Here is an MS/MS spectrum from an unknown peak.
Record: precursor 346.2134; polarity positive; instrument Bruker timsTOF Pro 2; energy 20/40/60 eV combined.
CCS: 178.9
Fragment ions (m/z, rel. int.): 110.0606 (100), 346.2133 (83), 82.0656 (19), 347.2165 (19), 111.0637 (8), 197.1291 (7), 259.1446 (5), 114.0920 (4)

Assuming [M+H]+, what neutral mass results? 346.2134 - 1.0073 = 345.2061 Da.
A 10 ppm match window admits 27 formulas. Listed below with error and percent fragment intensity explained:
C12H27N9OS +0.6 ppm, 84%
C17H32NO4P -2.2 ppm, 84%
C19H27N3O3 +2.6 ppm, 84%
C14H28ClN7O +5.0 ppm, 84%
Candidate C19H27N3O3 preferred (+2.6 ppm, RDBE 8); candidates such as C12H27N9OS achieve the same coverage only with more heteroatom kinds.
Peak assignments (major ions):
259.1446 C15H19N2O2+, loss of morpholine (C4H9NO)
197.1291 C10H17N2O2+, loss of C9H11NO
114.0920 C6H12NO+, loss of C13H16N2O2
110.0606 C6H8NO+, loss of C13H20N2O2
82.0656 C5H8N+, loss of C14H20N2O3
Substructures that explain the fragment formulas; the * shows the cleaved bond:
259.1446 *CCN1CC(NC(=O)Cc2ccccc2C)CC1=O
197.1291 *C1CC(=O)N(CCN2CCOCC2)C1
114.0920 *CCN1CCOCC1
110.0606 *CCN1CC(*)CC1=O
Match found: C19H27N3O3 / C1(=O)CC(NC(=O)Cc2ccccc2C)CN1CCN1CCOCC1
